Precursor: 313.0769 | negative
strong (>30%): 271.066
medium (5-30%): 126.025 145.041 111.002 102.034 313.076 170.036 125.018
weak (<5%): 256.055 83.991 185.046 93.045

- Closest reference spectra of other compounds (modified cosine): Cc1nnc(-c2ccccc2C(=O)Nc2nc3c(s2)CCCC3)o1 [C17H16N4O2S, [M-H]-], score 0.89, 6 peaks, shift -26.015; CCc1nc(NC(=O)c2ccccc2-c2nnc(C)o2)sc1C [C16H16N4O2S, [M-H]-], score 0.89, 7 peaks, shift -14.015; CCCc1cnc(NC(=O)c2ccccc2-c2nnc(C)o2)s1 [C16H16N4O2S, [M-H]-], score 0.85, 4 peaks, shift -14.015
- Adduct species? [M-H]-
- Assigned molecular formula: C15H14N4O2S
- Determine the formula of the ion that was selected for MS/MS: C15H13N4O2S-
- Exercise: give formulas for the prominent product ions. 271.066 C13H11N4OS-, 145.041 C8H5N2O-, 126.025 C5H6N2S-, 111.002 C4H3N2S-, 102.034 C7H4N-
- Going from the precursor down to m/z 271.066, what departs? C2H2O
- Identify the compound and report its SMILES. CCc1cnc(NC(=O)c2ccccc2-c2nnc(C)o2)s1
- Which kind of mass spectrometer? Bruker timsTOF Pro 2
- Which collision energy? stepped 20/40/60 eV
- CCS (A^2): 173.1
